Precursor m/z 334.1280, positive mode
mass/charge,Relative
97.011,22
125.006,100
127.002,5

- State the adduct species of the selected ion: [M+H]+
- What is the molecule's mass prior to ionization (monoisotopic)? 333.1199
- Formula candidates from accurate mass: C13H23F4NS2 (-0.2 ppm), C18H20FNO2S (+2.5 ppm), C21H19NOS (+6.0 ppm), C16H19F4NS (+9.9 ppm); 60 CHNOPSFCl formulas within 10 ppm
- Neutral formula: C18H20FNO2S
- SMILES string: Cc1ccsc1C(=O)NCC1(c2cccc(F)c2)CCOCC1
- Known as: N-{[4-(3-fluorophenyl)oxan-4-yl]methyl}-3-methylthiophene-2-carboxamide
- Instrument: Bruker timsTOF Pro 2
- Which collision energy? 60 eV
- Collision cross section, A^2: 174.4
